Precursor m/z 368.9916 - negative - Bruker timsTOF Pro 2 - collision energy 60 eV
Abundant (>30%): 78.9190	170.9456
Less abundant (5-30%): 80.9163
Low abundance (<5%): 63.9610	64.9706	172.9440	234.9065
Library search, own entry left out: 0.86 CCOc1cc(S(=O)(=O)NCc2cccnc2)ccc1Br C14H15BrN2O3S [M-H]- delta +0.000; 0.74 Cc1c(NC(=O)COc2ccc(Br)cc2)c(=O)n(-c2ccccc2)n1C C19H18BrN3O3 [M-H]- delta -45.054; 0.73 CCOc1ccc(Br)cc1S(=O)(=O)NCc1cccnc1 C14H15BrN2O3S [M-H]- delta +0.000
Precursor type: [M-H]-
Neutral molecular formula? C14H15BrN2O3S
Assign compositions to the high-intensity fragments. 170.9456 C6H4BrO-, 78.9190 Br-
Diagnostic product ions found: 78.9190 = bromide
Predicted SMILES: CCOc1ccc(Br)cc1S(=O)(=O)NCc1ccncc1
State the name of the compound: 5-bromo-2-ethoxy-N-[(pyridin-4-yl)methyl]benzene-1-sulfonamide
